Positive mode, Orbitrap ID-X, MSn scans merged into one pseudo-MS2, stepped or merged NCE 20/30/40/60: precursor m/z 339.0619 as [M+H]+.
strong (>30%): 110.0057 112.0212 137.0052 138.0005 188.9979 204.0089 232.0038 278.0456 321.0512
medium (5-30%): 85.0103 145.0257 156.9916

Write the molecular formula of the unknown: C12H13F3N2O4S. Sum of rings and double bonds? 6. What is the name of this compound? ethyl 4-hydroxy-2-oxo-6-(thiophen-2-yl)-4-(trifluoromethyl)hexahydropyrimidine-5-carboxylate. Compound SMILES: CCOC(=O)C1C(c2cccs2)NC(=O)NC1(O)C(F)(F)F.
